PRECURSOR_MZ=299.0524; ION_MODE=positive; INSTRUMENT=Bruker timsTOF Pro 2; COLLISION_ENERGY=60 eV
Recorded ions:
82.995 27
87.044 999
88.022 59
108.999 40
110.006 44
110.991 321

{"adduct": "[M+H]+", "formula": "C12H14N2O3S2", "smiles": "CCOC(=O)CCCSc1nnc(-c2cccs2)o1", "name": "ethyl 4-{[5-(thiophen-2-yl)-1,3,4-oxadiazol-2-yl]sulfanyl}butanoate"}
